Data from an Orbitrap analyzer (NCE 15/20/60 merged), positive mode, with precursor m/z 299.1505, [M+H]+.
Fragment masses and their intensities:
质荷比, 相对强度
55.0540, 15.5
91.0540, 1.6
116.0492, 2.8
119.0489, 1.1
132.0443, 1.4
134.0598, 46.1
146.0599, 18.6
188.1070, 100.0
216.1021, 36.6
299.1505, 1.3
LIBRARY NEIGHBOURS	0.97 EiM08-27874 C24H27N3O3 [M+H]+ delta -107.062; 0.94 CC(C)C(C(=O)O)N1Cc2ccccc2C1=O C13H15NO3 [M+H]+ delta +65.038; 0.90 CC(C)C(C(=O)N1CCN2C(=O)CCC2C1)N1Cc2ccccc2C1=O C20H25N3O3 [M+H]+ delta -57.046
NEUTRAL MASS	298.1430
FORMULA	C16H18N4O2
PRECURSOR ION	C16H19N4O2+
SMILES	CC(C)C(C(=O)Nc1cn[nH]c1)N1Cc2ccccc2C1=O
